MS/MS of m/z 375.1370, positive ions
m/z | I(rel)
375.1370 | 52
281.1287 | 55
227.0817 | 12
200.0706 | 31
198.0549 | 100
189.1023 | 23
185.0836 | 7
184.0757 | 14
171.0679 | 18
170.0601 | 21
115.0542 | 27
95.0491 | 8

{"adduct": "[M+H]+", "candidate_formulas": "C19H22N2O4S (-0.8 ppm), C12H19F5N6S (-4.0 ppm), C25H17F3 (+4.0 ppm); 57 CHNOPSFCl formulas within 5 ppm", "formula": "C19H22N2O4S", "fragments": "281.1287 C17H17N2O2+; 227.0817 C13H11N2O2+; 200.0706 C12H10NO2+; 198.0549 C12H8NO2+; 189.1023 C11H13N2O+; 170.0601 C11H8NO+; 95.0491 C6H7O+", "groups": "amide; sulfone; benzene ring; pyridine; piperidine", "smiles": "CCS(=O)(=O)C1CCN(C(=O)c2cnccc2Oc2ccccc2)CC1", "instrument": "Orbitrap ID-X, MSn scans merged into one pseudo-MS2", "collision_energy": "stepped or merged NCE 20/40/45/60"}
